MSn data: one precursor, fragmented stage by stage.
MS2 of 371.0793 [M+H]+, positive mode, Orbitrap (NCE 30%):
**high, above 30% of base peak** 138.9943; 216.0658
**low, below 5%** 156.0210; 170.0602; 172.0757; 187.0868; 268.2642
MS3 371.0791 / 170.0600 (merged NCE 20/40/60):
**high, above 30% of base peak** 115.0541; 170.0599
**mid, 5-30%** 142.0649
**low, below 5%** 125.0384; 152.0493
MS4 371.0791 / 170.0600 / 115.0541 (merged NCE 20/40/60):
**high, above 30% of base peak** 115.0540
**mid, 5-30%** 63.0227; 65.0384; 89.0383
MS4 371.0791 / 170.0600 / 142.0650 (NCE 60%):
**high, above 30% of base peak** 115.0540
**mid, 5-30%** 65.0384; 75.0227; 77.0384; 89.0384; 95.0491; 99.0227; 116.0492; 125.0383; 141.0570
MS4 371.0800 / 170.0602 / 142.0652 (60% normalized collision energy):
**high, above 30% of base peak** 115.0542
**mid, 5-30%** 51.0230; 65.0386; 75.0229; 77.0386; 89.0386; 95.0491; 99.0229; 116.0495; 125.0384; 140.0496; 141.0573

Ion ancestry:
C19H16ClN2O4+, minus C8H8ClNO3 gives C11H8NO+, minus C2HNO gives C9H7+
C19H16ClN2O4+, minus C8H8ClNO3 gives C11H8NO+, minus CO gives C10H8N+
C19H16ClN2O4+, minus C8H8ClNO3 gives C11H8NO+, minus CO gives C10H8N+
{"formula": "C19H15ClN2O4", "smiles": "c1cc(C(=O)NC(Cc2cc(=O)[nH]c3ccccc23)C(=O)O)ccc1Cl", "name": "rebamipide"}
